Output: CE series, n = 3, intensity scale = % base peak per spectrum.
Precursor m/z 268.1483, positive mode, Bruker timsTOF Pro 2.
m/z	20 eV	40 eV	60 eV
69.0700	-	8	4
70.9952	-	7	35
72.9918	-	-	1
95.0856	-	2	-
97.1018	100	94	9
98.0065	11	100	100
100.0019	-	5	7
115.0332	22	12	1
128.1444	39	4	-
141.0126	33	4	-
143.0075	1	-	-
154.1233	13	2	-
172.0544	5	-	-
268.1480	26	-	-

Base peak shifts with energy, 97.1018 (C7H13+) first, then 98.0065 (C4H4NS+) at the top of the ramp.
Precursor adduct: [M+H]+
Can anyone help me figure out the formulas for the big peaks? 154.1233 C9H16NO+; 141.0126 C5H5N2OS+; 128.1444 C8H18N+; 115.0332 C4H7N2S+; 98.0065 C4H4NS+; 97.1018 C7H13+
Give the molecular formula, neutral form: C13H21N3OS
Write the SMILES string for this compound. CN(C(=O)NCc1cscn1)C1CCCCCC1
